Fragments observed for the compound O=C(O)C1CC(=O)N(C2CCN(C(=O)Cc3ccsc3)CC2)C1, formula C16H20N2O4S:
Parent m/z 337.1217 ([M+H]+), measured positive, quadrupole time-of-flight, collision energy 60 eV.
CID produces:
# M/Z	I(rel) [%]
82.066	2
84.082	17
96.081	11
97.011	100
130.052	2
156.066	2
168.066	6
CCS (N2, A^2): 173.8
